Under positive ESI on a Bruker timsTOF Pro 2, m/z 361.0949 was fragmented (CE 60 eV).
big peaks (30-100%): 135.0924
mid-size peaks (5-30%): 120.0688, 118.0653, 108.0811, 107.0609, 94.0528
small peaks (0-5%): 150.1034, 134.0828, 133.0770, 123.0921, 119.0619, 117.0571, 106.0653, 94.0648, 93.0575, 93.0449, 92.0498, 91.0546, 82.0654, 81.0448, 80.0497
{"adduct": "[M+H]+", "candidate_formulas": "C14H15F3N4O2S (+2.3 ppm), C17H22Cl2O4 (-5.3 ppm), C14H21N2O5PS (-9.0 ppm), C12H14F6N4S (+9.1 ppm); 127 CHNOPSFCl formulas within 10 ppm", "formula": "C14H15F3N4O2S", "smiles": "O=S(=O)(NCc1cn2c(n1)CCCC2)c1ccc(C(F)(F)F)nc1"}
